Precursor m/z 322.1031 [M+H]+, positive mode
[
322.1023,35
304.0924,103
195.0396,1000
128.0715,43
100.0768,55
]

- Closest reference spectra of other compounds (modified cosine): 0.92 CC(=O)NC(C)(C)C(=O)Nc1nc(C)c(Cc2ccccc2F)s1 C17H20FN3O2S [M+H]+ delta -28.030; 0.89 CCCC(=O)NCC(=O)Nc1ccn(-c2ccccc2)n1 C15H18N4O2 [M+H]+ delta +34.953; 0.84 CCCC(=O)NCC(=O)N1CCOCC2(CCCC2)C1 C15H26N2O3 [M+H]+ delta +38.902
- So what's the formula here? C15H16FN3O2S
- Write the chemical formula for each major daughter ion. 304.0924 C15H15FN3OS+, 195.0396 C9H8FN2S+, 128.0715 C6H10NO2+, 100.0768 C5H10NO+
- In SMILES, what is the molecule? CC(=O)NC(C)(C)C(=O)Nc1nc(-c2ccc(F)cc2)cs1
- MS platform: Bruker timsTOF Pro 2
- Energy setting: 20 eV
- CCS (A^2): 176.2
